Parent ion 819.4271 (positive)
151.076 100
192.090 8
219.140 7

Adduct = [2M+H]+
Formula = C22H27N5O3
Rdbe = 12
Smiles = COc1cc(C(C)NC(=O)c2nc3nc(C)cc(C)n3n2)ccc1OC1CCCC1
Instrument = Bruker timsTOF Pro 2
Collision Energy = 60 eV
Ccs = 286.3
